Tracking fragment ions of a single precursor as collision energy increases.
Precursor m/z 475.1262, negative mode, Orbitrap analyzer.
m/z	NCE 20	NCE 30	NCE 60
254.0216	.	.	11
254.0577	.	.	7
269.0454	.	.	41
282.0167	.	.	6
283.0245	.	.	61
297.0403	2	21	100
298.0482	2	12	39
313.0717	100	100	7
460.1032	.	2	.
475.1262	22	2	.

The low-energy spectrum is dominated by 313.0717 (C17H13O6-), the high-energy spectrum by 297.0403 (C16H9O6-).
1. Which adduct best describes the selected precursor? [M-H]-
2. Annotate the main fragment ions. 313.0717 C17H13O6-; 298.0482 C16H10O6-; 297.0403 C16H9O6-; 269.0454 C15H9O5-
3. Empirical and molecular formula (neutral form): C23H24O11
4. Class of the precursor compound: Phenylpropanoids and polyketides > Flavonoids
5. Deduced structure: COc1ccc(-c2cc(=O)c3c(O)c(OC)c(OC4OC(CO)C(O)C(O)C4O)cc3o2)cc1
6. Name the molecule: linaroside
7. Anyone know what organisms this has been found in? Linaria sessilis, Linaria kokanica, among others
